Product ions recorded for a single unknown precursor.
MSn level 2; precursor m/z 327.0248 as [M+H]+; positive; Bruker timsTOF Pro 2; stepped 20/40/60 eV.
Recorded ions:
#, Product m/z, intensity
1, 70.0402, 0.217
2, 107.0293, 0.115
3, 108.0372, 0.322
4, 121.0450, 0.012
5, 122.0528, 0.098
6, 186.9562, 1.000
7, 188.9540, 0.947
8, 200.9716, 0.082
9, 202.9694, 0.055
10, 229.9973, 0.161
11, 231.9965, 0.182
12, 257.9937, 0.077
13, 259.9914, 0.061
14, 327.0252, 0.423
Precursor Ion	C12H13BrFN4O+
Fragments	186.9562 C7H5BrF+, 108.0372 C7H5F+, 70.0402 C2H4N3+
Formula	C12H12BrFN4O
Rdbe	8
Groups	amide, benzene ring, aryl fluoride, aryl bromide
Smiles	c1cc(F)c(CNC(=O)C(C)n2cncn2)cc1Br
